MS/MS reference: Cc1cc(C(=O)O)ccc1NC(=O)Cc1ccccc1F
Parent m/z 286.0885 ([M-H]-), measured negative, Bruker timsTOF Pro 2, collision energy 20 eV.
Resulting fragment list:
- High: 109.0462 / 176.0348 / 222.0923 / 266.0826 / 286.0885
- Mid: 132.0455
